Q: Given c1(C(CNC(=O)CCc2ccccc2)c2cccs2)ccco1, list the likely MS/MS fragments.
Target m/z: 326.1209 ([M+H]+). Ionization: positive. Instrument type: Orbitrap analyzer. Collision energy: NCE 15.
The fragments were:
Mz = [105.070, 109.011, 110.060, 126.037, 133.065, 150.091, 177.037, 194.063, 242.118, 258.095, 326.118];
y = [6, 3, 10, 13, 9, 54, 100, 4, 9, 12, 8];
